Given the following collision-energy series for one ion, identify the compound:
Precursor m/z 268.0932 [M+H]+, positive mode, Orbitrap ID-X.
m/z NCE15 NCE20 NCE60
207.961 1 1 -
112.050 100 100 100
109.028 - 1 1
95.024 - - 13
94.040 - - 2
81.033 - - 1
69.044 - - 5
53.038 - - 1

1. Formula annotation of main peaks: 112.050 C4H6N3O+, 95.024 C4H3N2O+
2. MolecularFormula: C11H13N3O5
3. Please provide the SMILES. C#CC1(O)C(CO)OC(n2ccc(N)nc2=O)C1O
4. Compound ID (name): ethynylcytidine
